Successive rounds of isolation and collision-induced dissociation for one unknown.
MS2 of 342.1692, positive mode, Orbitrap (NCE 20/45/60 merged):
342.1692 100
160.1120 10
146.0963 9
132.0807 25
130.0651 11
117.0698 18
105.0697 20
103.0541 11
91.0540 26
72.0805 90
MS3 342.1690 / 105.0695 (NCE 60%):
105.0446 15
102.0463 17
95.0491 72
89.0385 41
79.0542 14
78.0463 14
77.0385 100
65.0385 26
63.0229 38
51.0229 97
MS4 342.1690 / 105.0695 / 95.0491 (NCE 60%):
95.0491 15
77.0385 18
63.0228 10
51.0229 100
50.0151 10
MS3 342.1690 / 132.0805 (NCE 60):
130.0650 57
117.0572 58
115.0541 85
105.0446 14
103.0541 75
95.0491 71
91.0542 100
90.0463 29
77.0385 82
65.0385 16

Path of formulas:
C20H24NO4+, minus C12H15NO4 gives C8H9+
C20H24NO4+, minus C11H14O4 gives C9H10N+
- Determine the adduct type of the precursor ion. [M+H]+
- Best-fit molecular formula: C20H23NO4
- Compound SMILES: CC1CN(CCOc2cccc(C(=O)O)c2)CC(c2ccccc2)O1
